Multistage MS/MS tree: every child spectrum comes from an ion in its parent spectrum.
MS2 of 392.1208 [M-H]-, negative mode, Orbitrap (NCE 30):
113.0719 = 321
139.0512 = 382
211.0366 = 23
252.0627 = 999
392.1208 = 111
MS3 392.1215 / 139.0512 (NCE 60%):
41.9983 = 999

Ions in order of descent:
C17H22N5O2S2-, minus C11H15N3S2 gives C6H7N2O2-
{"formula": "C17H23N5O2S2", "name": "A66", "smiles": "Cc1nc(NC(=O)N2CCCC2C(N)=O)sc1-c1csc(C(C)(C)C)n1"}
